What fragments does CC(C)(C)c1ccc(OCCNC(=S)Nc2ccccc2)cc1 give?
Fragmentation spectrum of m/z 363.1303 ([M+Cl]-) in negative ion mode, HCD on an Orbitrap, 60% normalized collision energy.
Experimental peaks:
{(149.0962, 100%), (130.9828, 6%), (117.0450, 39%), (57.9750, 14%) [CNS-]}
